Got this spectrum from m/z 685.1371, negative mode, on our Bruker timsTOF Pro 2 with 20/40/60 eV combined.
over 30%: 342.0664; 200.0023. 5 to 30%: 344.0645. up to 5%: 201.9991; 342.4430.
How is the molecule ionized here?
[2M-H]-
What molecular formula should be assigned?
C14H17NO7S
2D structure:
O=C(O)C1(CNS(=O)(=O)c2cccc3c2OCO3)CCOCC1
